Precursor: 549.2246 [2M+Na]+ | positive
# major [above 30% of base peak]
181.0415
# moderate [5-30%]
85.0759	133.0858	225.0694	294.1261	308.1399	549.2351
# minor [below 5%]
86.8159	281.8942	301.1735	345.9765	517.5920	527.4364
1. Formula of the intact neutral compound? C12H14FN5O
2. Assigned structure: CN(C)c1ccc(C(=O)Nc2nncn2C)c(F)c1
3. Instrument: Bruker timsTOF Pro 2
4. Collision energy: 40 eV
5. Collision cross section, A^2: 215.4
